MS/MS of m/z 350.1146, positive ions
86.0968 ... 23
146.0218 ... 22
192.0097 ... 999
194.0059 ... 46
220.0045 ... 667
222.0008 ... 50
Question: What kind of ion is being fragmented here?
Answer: [M+H]+
Question: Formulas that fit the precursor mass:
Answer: C14H18F3N3O2S (+0.4 ppm), C9H22ClFN5O4P (-2.5 ppm), C10H25FN3O3PS2 (+4.1 ppm), C13H20FN3O5S (-9.9 ppm); 89 CHNOPSFCl formulas within 10 ppm
Question: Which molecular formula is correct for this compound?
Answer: C14H18F3N3O2S
Question: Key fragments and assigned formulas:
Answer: 220.0045 C8H5F3NOS+; 192.0097 C7H5F3NS+
Question: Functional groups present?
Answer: amide; thioether; pyridine; trifluoromethyl
Question: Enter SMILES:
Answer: CC(C)(C)C(NC(=O)CSc1ccc(C(F)(F)F)cn1)C(N)=O
Question: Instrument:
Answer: Bruker timsTOF Pro 2
Question: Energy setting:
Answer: 40 eV
Question: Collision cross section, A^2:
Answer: 180.3
